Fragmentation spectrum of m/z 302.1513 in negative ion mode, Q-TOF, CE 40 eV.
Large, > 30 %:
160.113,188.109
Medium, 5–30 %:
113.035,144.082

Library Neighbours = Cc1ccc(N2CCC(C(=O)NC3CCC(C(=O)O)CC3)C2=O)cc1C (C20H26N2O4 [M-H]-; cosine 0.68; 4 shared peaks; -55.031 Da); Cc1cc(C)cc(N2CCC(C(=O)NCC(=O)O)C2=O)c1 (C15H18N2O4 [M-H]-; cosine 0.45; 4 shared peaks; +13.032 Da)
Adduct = [M-H]-
Neutral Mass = 303.1583
Formula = C16H21N3O3
Precursor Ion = C16H20N3O3-
Fragments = 188.109 C12H14NO-; 160.113 C11H14N-; 113.035 C4H5N2O2-
Name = 2-{[1-(3,4-dimethylphenyl)-2-oxopyrrolidin-3-yl]formamido}-N-methylacetamide
Smiles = CNC(=O)CNC(=O)C1CCN(c2ccc(C)c(C)c2)C1=O
